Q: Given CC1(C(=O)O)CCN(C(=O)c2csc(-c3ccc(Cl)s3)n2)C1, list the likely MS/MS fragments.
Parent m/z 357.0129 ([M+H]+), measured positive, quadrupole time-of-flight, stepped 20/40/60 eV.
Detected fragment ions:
tall [above 30% of base peak]:
155.9676	227.9347 [C8H3ClNOS2+]	311.0075 [C13H12ClN2OS2+]	357.0130 [C14H14ClN2O3S2+]
medium [5-30%]:
199.9397 [C7H3ClNS2+]	245.9448
short [below 5%]:
84.0813 [C5H10N+]	142.9595
CCS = 179.7
